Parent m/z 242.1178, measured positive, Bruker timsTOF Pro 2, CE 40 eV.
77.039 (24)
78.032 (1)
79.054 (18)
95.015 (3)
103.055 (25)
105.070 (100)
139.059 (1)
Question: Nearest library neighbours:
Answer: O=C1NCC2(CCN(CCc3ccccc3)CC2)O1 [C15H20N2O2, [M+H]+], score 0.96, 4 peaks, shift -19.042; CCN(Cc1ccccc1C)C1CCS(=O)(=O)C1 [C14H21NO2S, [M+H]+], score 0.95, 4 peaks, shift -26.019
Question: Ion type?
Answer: [M+H-H2O]+
Question: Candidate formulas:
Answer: C7H19ClFN5O2 (-0.2 ppm), C15H17NO3 (+0.9 ppm), C10H20F3NOS (-2.6 ppm), C9H19F2NO5 (-7.9 ppm); 13 CHNOPSFCl formulas within 10 ppm
Question: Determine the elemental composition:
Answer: C15H17NO3
Question: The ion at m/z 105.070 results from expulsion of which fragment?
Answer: C7H7NO2
Question: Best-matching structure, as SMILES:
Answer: O=C(c1ccoc1)N(CCO)CCc1ccccc1
